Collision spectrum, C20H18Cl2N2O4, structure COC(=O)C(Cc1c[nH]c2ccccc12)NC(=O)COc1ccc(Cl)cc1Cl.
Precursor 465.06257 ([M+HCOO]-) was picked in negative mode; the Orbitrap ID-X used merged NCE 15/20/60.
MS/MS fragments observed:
160.95524;100% (C6H3Cl2O-)
419.05464;23% (C20H17Cl2N2O4-)
289.99720;11%
257.97121;10% (C10H6Cl2NO3-)
124.97880;6% (C6H2ClO-)
44.99757;3% (CHO2-)
217.97635;3% (C8H6Cl2NO2-)
